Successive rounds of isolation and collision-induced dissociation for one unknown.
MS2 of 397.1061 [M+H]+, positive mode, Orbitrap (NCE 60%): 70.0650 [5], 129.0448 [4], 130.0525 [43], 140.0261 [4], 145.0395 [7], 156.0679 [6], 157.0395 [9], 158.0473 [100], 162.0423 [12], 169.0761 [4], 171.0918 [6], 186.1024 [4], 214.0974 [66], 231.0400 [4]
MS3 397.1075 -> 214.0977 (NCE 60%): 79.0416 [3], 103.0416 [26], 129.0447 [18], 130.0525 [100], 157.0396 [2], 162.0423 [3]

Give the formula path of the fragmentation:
C20H18ClN4O3+ -(C8H6ClNO2)-> C12H12N3O+
- Give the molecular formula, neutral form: C20H17ClN4O3
- Any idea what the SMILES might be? O=C(Cn1c(=O)cnc2cc(C(=O)NC3CC3)ccc21)Nc1ccc(Cl)cc1
